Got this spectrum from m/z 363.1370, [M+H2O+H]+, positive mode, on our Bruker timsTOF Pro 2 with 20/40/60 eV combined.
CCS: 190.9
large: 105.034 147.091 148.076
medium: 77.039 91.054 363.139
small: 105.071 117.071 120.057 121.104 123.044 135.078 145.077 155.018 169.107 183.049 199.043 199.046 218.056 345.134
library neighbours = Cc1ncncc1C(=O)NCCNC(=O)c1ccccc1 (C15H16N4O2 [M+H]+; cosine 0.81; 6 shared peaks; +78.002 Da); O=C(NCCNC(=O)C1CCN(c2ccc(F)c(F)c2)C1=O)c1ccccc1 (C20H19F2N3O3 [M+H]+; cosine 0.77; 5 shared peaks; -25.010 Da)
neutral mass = 344.1195
formula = C18H20N2O3S
fragments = 147.091 C9H11N2+; 105.034 C7H5O+; 91.054 C7H7+; 77.039 C6H5+
smiles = CCOc1ccc(S(=O)(=O)N2CCN=C2c2ccccc2)cc1C
name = 1-(4-ethoxy-3-methylbenzenesulfonyl)-2-phenyl-4,5-dihydro-1H-imidazole
